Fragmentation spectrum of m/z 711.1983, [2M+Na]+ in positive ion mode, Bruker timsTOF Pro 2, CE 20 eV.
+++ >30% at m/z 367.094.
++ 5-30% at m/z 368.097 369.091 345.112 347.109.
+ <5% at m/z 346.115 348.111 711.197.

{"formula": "C17H17ClN4O2"}
